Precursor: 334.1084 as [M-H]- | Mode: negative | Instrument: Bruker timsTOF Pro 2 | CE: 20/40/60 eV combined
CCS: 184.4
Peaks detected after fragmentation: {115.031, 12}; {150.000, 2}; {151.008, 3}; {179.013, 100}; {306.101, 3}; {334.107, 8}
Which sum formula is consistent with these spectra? C15H18ClN5O2. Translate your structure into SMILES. CC1(C)CCC(CNC(=O)c2ccc(-n3cnnn3)cc2Cl)O1.
